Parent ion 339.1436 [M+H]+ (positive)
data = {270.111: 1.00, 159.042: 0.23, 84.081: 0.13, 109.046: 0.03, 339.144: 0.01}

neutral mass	338.1354
formula	C16H17F3N4O
fragments	270.111 C14H15F3NO+; 159.042 C8H6F3+; 84.081 C5H10N+
smiles	O=C(Cc1cccc(C(F)(F)F)c1)N1CCCC1Cn1ccnn1
instrument	Bruker timsTOF Pro 2
collision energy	stepped 20/40/60 eV
ccs	166.7
